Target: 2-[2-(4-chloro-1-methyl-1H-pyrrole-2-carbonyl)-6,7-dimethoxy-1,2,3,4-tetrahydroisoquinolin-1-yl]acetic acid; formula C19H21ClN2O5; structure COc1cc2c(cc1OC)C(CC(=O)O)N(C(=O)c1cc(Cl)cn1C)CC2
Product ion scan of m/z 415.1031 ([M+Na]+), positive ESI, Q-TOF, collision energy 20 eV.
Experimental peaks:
strong (>30%): 371.1142
medium (5-30%): 192.1014 177.0777
weak (<5%): 198.0399 213.1004 284.1429
Ion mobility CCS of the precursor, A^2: 207.5
